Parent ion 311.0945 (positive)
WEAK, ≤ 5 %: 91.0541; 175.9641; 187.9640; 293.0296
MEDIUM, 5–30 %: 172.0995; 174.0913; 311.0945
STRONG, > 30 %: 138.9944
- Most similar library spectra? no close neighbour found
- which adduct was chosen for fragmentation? [M+H-H2O]+
- Formula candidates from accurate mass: C18H17ClN2O2 (-0.2 ppm), C12H12N10S (+3.3 ppm), C13H17ClF4N2O (+3.8 ppm), C16H16N4O2S (-4.9 ppm); 31 CHNOPSFCl formulas within 5 ppm
- Neutral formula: C18H17ClN2O2
- Groups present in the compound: amide, alcohol, benzene ring, indole, aryl chloride
- What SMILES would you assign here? Cn1cc(C(O)CNC(=O)c2cccc(Cl)c2)c2ccccc21
- Instrument: Orbitrap ID-X
- Collision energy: 30% (normalized)
